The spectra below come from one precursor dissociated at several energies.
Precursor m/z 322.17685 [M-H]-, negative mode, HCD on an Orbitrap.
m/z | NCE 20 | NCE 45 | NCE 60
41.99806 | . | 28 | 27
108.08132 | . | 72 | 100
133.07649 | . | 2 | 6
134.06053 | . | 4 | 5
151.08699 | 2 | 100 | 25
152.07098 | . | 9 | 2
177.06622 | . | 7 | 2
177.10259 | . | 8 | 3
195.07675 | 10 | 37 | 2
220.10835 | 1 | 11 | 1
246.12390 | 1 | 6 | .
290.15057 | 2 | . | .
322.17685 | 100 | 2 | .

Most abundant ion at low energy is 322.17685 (C16H24N3O4-); at high energy it is 108.08132 (C7H10N-).
Assign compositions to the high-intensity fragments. 220.10835 C11H14N3O2-, 151.08699 C8H11N2O-, 108.08132 C7H10N-, 41.99806 CNO-. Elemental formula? C16H25N3O4. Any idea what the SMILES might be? CCc1c(C(=O)N2CCOCC2CCOC)[nH]c(C)c1C(N)=O.
